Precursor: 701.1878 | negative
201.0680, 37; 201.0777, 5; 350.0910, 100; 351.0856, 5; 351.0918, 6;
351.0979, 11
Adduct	[2M-H]-
Neutral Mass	351.0977
Formula	C12H16F3N5O2S
Instrument	Bruker timsTOF Pro 2
Collision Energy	20/40/60 eV combined
